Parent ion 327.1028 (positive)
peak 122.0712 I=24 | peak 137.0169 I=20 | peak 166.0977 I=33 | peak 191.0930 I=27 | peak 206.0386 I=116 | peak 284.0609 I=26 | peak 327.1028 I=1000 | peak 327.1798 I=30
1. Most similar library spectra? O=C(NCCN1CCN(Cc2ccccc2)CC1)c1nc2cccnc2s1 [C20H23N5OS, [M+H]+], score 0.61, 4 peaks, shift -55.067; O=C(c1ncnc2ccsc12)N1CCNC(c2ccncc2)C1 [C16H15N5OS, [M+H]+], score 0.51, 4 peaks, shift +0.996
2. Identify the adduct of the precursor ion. [M+H]+
3. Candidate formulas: C15H14N6OS (+1.7 ppm), C10H18N2O10 (-1.9 ppm), C11H19FN2O6S (+2.3 ppm), C13H16FN4O3P (+3.4 ppm), C14H24ClFOS2 (+4.3 ppm); 40 CHNOPSFCl formulas within 5 ppm
4. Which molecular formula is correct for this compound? C15H14N6OS
5. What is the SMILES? O=C(c1nc2cnccc2s1)N1CCN(c2cnccn2)CC1
6. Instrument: Orbitrap ID-X
7. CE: NCE 20
